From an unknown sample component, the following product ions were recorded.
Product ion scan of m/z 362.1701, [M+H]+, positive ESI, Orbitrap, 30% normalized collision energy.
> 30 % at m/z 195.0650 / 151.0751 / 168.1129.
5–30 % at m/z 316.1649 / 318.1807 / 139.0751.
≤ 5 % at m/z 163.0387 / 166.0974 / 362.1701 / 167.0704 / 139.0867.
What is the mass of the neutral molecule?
361.1638
Annotate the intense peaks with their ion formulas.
318.1807 C17H24N3O3+; 316.1649 C17H22N3O3+; 195.0650 C10H11O4+; 168.1129 C8H14N3O+; 166.0974 C8H12N3O+; 163.0387 C9H7O3+; 151.0751 C9H11O2+; 139.0751 C8H11O2+
Label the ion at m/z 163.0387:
C9H7O3+
Elemental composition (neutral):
C18H23N3O5
Substructures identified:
carboxylic acid; methoxy; tertiary amine; benzene ring; piperidine
Annotated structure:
COc1cc(OC)cc(C(C(=O)O)N2CCCC(c3nc(C)no3)C2)c1
Structure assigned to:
2-(3,5-dimethoxyphenyl)-2-[3-(3-methyl-1,2,4-oxadiazol-5-yl)piperidin-1-yl]acetic acid
